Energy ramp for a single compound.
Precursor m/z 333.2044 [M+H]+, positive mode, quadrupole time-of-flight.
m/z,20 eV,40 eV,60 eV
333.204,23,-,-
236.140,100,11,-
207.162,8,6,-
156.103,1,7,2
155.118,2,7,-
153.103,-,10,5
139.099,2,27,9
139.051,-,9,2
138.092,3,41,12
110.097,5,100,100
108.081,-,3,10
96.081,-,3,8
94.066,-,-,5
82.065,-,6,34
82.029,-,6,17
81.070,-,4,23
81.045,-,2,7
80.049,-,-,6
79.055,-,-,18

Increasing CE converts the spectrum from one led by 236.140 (C12H18N3O2+) to one led by 110.097 (C7H12N+).
fragments: 236.140 C12H18N3O2+, 139.099 C6H11N4+, 138.092 C8H12NO+, 110.097 C7H12N+, 108.081 C7H10N+, 82.065 C5H8N+, 82.029 C4H4NO+, 81.070 C6H9+
formula: C16H24N6O2
smiles: Cc1cc(NC(=O)CN2CCCCC2Cn2nc(C)nc2C)on1
